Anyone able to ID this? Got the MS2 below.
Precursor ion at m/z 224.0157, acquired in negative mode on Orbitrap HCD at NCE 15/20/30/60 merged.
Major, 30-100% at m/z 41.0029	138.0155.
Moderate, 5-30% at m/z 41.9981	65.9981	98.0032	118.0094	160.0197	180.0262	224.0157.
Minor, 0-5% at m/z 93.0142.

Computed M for [M-H]-: 224.0157 + 1.0073 = 225.0230
The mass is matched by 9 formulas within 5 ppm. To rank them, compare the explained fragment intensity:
C10H5F2NO3 -3.4 ppm, 100%
C5H8FN3O4S +4.5 ppm, 84%
C13H4FNO2 +1.6 ppm, 69%
C5H6ClF2N5O +0.4 ppm, 66%
C7H12ClNO3S +1.5 ppm, 57%
Discriminating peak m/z 180.0262: C10H5F2NO3 explains as C9H4F2NO-; C5H8FN3O4S has no candidate.
In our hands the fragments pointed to C10H5F2NO3: -3.4 ppm, RDBE 8.
Fragment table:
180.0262 C9H4F2NO-, loss of carbon dioxide (CO2)
160.0197 C9H3FNO-, loss of CHFO2
65.9981 C3NO-, loss of C7H4F2O2
Suggested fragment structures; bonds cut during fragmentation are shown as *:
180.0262 *c1cc(-c2cc(F)ccc2F)no1
65.9981 *c1cc(*)on1
In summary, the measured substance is O=C(O)c1cc(-c2cc(F)ccc2F)no1, of composition C10H5F2NO3.
